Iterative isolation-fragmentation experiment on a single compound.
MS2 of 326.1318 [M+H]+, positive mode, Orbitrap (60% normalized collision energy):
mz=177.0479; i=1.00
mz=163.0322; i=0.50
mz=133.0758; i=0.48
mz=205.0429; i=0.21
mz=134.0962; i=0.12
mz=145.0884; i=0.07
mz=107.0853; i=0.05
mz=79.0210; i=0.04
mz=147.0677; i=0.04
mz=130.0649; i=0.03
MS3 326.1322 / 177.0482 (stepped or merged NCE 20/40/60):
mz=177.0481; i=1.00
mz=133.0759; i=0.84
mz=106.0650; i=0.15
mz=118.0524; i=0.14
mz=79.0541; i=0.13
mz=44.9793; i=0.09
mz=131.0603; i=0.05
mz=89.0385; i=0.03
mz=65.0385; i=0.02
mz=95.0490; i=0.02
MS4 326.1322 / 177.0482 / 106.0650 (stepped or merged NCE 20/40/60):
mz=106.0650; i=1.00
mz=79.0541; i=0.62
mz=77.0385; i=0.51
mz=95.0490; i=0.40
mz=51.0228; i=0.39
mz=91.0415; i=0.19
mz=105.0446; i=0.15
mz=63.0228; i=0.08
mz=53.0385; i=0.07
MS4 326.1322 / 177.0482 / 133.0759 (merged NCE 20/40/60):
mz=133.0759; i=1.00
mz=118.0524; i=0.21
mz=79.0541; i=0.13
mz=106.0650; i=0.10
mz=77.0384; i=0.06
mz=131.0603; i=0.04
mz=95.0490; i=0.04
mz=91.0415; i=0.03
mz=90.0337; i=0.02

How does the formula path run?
C18H20N3OS+, minus C9H11NO gives C9H9N2S+, minus C2HNS gives C7H8N+
C18H20N3OS+, minus C9H11NO gives C9H9N2S+, minus CS gives C8H9N2+
Q: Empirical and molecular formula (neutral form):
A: C18H19N3OS
Q: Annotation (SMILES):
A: Cc1ccc2nc(SCC(=O)Nc3ccc(C)c(C)c3)[nH]c2c1
